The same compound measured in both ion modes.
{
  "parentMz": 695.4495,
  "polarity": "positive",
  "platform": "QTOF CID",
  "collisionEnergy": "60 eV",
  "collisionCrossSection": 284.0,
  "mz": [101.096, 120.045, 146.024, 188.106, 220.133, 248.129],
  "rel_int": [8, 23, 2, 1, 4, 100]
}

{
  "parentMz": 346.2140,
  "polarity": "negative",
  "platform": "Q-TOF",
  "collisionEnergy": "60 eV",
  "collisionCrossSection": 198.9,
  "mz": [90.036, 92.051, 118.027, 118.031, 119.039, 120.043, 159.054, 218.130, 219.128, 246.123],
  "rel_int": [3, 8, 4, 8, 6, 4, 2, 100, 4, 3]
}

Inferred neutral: 347.2211 from 695.4495 as [2M+H]+, 347.2213 from 346.2140 as [M-H]-
Identify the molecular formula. C19H29N3O3. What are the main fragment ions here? from the [M-H]- precursor, 219.128 C13H17NO2-, 119.039 C7H5NO-, 118.031 C7H4NO-, 92.051 C6H6N-. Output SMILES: CCC(C)C(OC)C(=O)Nc1ccc(C(=O)N2CCN(C)CC2)cc1.
